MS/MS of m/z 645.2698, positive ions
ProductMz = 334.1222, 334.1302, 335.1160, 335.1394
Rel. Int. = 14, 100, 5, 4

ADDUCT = [2M+Na]+
FORMULA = C13H21N5O2S
INSTRUMENT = Bruker timsTOF Pro 2
COLLISION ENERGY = 20 eV
CCS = 237.6
